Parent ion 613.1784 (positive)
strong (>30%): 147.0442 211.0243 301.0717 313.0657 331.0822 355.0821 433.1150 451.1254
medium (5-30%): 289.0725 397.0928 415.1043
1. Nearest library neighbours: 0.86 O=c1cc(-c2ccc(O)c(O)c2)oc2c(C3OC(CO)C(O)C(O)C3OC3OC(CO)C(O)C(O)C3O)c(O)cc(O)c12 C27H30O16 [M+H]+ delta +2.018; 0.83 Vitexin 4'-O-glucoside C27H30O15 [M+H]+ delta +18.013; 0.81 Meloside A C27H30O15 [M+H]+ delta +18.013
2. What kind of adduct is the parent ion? [M+H]+
3. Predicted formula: C27H32O16
4. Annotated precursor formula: C27H33O16+
5. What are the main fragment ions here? 451.1254 C21H23O11+, 433.1150 C21H21O10+, 415.1043 C21H19O9+, 355.0821 C19H15O7+, 331.0822 C17H15O7+, 301.0717 C16H13O6+, 289.0725 C15H13O6+, 211.0243 C9H7O6+
6. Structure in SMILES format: O=C1C(=C(O)C=Cc2ccc(O)cc2)C(O)=C(C2OC(CO)C(O)C(O)C2O)C(=O)C1(O)C1OC(CO)C(O)C(O)C1O
7. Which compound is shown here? Hydroxysafflor Yellow A
8. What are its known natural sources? Carthamus tinctorius
9. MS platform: Orbitrap ID-X
10. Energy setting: NCE 15%
